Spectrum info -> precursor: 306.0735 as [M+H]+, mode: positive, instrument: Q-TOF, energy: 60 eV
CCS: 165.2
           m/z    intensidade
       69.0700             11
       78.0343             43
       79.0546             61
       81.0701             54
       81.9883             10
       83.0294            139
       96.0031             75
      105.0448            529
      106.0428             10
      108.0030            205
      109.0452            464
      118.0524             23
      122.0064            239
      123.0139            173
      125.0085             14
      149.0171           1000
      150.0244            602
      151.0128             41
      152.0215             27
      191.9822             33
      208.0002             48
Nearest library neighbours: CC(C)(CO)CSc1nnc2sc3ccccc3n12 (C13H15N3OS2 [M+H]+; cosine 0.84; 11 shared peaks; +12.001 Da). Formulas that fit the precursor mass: C8H14F3N3O4S (+1.7 ppm), C14H15N3OS2 (+1.9 ppm), C9H15F4N3S2 (+6.1 ppm), C10H13ClFN5O3 (-9.4 ppm); 61 CHNOPSFCl formulas within 10 ppm. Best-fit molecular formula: C14H15N3OS2. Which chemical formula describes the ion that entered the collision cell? C14H16N3OS2+. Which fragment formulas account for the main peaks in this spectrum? 96.0031 C5H4S+; 81.0701 C6H9+; 79.0546 C6H7+. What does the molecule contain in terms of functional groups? thioether, benzene ring, thiazole. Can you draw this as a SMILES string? S(c1nnc2sc3ccccc3n12)C1CCOC(C)C1.
